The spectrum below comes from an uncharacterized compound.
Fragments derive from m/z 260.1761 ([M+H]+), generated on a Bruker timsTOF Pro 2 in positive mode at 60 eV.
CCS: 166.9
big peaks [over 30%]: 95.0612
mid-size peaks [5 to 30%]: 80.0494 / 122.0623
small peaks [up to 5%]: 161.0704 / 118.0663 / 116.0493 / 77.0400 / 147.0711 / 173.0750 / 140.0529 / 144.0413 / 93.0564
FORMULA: C15H21N3O
SMILES: CCC(C)Oc1cccc(NCc2cnn(C)c2)c1
